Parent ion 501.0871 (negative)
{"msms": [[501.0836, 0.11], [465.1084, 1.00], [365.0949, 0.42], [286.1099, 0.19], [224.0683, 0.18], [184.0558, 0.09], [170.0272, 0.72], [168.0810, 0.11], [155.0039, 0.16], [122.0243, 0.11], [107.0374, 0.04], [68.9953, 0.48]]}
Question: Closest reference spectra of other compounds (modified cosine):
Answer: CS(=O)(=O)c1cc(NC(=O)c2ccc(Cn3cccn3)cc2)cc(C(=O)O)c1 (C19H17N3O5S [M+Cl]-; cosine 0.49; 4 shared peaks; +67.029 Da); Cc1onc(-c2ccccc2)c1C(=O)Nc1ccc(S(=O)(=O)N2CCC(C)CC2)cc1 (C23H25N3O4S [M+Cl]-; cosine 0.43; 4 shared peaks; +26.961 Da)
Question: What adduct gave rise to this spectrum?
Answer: [M+Cl]-
Question: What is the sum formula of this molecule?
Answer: C22H21F3N2O4S
Question: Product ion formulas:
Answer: 465.1084 C22H20F3N2O4S-; 168.0810 C12H10N-; 68.9953 CF3-
Question: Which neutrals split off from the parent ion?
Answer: ClH (hydrogen chloride) to 465.1084
Question: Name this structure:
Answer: Esaxerenone
Question: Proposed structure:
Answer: Cc1c(C(=O)Nc2ccc(S(C)(=O)=O)cc2)cn(CCO)c1-c1ccccc1C(F)(F)F
Question: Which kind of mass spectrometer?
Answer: Orbitrap ID-X, MSn scans merged into one pseudo-MS2
Question: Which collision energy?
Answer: stepped or merged NCE 20/30/40/60
